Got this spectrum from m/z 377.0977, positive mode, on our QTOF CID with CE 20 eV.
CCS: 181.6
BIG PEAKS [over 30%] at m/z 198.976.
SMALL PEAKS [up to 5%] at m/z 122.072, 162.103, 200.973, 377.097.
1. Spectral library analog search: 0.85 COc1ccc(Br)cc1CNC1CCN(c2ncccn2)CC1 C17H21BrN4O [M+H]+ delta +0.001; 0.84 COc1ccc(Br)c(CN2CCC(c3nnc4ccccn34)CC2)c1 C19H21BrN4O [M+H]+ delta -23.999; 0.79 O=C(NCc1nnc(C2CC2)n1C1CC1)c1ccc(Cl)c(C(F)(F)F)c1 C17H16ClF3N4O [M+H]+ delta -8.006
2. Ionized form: [M+H]+
3. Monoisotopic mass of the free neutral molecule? 376.0899
4. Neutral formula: C17H21BrN4O
5. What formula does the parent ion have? C17H22BrN4O+
6. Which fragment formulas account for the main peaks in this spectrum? 198.976 C8H8BrO+
7. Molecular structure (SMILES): COc1ccc(CNC2CCN(c3ncccn3)CC2)cc1Br
8. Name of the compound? N-[(3-bromo-4-methoxyphenyl)methyl]-1-(pyrimidin-2-yl)piperidin-4-amine
